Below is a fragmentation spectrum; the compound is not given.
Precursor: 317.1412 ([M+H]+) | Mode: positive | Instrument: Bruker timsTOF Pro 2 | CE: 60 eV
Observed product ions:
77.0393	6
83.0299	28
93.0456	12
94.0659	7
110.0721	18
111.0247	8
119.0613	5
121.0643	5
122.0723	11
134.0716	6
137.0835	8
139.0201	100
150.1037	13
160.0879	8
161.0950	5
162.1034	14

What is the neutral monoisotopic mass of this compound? 316.1336
Precursor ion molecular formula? C16H18FN4O2+
Based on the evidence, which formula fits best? C16H17FN4O2
Identify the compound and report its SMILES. O=C(NCc1nnc(C2CC2)n1C1CC1)c1c(O)cccc1F
